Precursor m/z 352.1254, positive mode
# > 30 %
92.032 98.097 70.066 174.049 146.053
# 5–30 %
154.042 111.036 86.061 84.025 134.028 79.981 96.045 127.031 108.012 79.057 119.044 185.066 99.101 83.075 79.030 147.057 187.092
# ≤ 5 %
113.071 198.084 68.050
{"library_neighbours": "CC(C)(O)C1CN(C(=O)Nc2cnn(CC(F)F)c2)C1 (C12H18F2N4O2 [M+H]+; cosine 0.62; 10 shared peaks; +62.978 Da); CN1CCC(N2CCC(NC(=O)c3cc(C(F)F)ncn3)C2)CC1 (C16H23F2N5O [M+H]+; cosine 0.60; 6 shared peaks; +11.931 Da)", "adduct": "[M+H]+", "neutral_mass": "351.1177", "formula": "C12H19F2N5O3S", "diagnostic_ions": "70.066 = pyrrolinium (proline/pyrrolidine immonium)", "rdbe": "5", "groups": "sulfonamide, urea, pyrrolidine, pyrazole", "smiles": "CCNS(=O)(=O)C1CCN(C(=O)Nc2cnn(CC(F)F)c2)C1", "name": "N-[1-(2,2-difluoroethyl)-1H-pyrazol-4-yl]-3-(ethylsulfamoyl)pyrrolidine-1-carboxamide", "instrument": "Bruker timsTOF Pro 2", "collision_energy": "60 eV", "ccs": "180.1"}
